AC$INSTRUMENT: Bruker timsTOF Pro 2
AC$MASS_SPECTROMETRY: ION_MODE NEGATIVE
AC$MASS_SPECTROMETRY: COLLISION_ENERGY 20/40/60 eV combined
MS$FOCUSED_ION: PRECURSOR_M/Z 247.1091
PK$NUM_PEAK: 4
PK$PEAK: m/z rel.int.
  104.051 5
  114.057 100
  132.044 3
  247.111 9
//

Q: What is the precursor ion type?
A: [M-H]-
Q: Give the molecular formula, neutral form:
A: C13H16N2O3
Q: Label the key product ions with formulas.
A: 114.057 C5H8NO2-; 104.051 C7H6N-
Q: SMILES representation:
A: O=C(O)C1CCCN1C(=O)CCc1ccncc1
